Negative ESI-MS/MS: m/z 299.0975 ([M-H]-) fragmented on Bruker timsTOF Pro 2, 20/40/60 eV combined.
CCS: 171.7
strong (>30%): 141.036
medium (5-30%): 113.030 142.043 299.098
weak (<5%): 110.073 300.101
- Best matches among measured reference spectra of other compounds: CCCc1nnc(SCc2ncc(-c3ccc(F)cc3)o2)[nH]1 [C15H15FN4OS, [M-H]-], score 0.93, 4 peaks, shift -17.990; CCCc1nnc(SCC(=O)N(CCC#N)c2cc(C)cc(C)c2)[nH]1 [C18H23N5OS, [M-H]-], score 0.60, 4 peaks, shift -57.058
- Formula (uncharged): C15H16N4OS
- Which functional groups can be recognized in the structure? thioether, benzene ring
- Structure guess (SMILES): CC(C)c1nc(SCc2ncc(-c3ccccc3)o2)n[nH]1
